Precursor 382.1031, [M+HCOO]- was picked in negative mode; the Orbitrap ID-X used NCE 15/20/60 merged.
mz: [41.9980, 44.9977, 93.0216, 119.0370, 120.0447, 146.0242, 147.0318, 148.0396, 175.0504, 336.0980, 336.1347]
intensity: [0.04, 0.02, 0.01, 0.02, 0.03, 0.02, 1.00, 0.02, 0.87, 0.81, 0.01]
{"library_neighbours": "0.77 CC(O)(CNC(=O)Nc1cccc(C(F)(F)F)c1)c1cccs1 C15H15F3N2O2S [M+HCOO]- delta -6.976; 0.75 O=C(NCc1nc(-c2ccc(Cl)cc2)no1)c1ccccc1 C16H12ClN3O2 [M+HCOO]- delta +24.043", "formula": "C18H15N3O4", "precursor_ion": "C19H16N3O6-", "fragments": "336.0980 C18H14N3O4-; 175.0504 C9H7N2O2-; 147.0318 C8H5NO2-; 120.0447 C7H6NO-; 41.9980 CNO-", "neutral_losses": "CH2O2 (formic acid from the adduct) to 336.0980", "diagnostic_ions": "41.9980 = cyanate", "rdbe": "13", "smiles": "CC(=O)c1cccc(NC(=O)Cn2nc(-c3ccco3)ccc2=O)c1"}
